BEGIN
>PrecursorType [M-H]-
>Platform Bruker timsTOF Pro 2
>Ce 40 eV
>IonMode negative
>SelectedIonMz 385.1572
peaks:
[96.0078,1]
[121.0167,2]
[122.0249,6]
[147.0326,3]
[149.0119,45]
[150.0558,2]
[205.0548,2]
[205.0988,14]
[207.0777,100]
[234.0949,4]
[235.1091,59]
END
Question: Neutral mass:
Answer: 386.1642
Question: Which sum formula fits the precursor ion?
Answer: C21H22FN2O4-
Question: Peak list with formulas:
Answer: 235.1091 C12H15N2O3-, 207.0777 C10H11N2O3-, 149.0119 C7H3NO3-
Question: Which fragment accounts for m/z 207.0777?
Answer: C10H11N2O3-
Question: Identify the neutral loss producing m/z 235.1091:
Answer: C9H7FO
Question: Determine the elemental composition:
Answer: C21H23FN2O4
Question: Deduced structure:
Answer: CCN(CC(=O)Nc1ccc2c(c1)OCCO2)C(=O)CCc1ccc(F)cc1
